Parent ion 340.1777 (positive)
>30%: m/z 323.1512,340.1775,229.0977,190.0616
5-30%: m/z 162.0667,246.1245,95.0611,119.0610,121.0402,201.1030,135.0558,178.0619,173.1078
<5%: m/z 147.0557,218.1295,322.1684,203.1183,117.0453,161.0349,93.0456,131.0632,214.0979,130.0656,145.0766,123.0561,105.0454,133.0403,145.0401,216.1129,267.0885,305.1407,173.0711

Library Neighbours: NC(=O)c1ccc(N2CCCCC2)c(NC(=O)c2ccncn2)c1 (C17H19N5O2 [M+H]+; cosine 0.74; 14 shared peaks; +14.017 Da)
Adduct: [M+H]+
Formula: C18H21N5O2
Groups: amide, aniline nitrogen, benzene ring, piperidine
Smiles: Cc1ccc(C(=O)Nc2cc(C(N)=O)ccc2N2CCCCC2)nn1
Instrument: Bruker timsTOF Pro 2
Collision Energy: 20/40/60 eV combined
Ccs: 186.2
